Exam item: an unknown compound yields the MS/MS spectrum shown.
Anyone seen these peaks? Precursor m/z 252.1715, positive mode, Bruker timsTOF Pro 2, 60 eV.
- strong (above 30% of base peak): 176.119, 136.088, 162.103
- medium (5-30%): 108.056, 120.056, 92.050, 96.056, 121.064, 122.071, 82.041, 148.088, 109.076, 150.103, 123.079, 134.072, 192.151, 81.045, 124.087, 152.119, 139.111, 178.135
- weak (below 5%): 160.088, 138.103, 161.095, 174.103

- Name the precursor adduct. [M+H]+
- Molecular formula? C13H21N3O2
- Candidate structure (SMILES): COC(=O)C1CCc2nnc(C(C)(C)C)n2CC1
